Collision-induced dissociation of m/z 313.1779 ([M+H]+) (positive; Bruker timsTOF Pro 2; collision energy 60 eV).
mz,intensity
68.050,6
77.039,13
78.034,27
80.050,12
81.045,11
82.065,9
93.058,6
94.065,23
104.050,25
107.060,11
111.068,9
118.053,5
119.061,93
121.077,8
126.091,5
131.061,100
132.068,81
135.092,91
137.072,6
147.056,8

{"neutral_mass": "312.1699", "precursor_ion": "C16H21N6O+", "fragments": "132.068 C8H8N2+, 131.061 C8H7N2+, 119.061 C7H7N2+, 94.065 C6H8N+, 78.034 C5H4N+", "formula": "C16H20N6O", "rdbe": "10", "groups": "methoxy, tertiary amine, pyridine, pyrrolidine, imidazole", "smiles": "COC1CN(Cc2cccc3nccn23)CC1c1cn(C)nn1", "name": "4-[(3S,4S)-1-({imidazo[1,2-a]pyridin-5-yl}methyl)-4-methoxypyrrolidin-3-yl]-1-methyl-1H-1,2,3-triazole"}
